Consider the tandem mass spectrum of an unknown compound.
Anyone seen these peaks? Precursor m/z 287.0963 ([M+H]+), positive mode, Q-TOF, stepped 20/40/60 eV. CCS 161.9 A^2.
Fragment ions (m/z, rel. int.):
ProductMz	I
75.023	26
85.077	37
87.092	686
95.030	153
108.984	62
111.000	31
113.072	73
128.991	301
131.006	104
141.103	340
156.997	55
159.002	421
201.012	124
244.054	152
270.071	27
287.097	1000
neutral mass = 286.0884
precursor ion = C13H17ClFN2O2+
fragments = 159.002 C7H5ClFO+; 141.103 C7H13N2O+; 128.991 C6H3ClF+; 95.030 C6H4F+; 87.092 C4H11N2+
formula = C13H16ClFN2O2
rdbe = 6
groups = amide, secondary amine, benzene ring, piperazine, aryl fluoride, aryl chloride
smiles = O=C(CCOc1ccc(F)cc1Cl)N1CCNCC1
name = 3-(2-chloro-4-fluorophenoxy)-1-(piperazin-1-yl)propan-1-one
